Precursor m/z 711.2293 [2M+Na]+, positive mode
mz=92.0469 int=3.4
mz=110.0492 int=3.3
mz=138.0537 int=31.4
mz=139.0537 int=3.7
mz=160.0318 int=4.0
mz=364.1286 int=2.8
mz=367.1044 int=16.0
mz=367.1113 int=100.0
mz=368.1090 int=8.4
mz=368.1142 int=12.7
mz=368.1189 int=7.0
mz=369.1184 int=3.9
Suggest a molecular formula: C15H21FN2O4S
Structure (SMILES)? c1cc(CC(CC)NS(=O)(=O)N2CCCC2C(=O)O)ccc1F
What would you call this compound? 1-{[1-(4-fluorophenyl)butan-2-yl]sulfamoyl}pyrrolidine-2-carboxylic acid
Instrument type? Bruker timsTOF Pro 2
Energy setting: stepped 20/40/60 eV
CCS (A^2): 251.8
